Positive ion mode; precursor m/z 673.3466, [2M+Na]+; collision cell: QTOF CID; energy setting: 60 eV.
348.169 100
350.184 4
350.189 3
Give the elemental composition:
C19H23N3O2
What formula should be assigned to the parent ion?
C38H46N6NaO4+
SMILES:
CC(C)C(=O)N1CCC(NC(=O)c2cccc3cccnc23)CC1
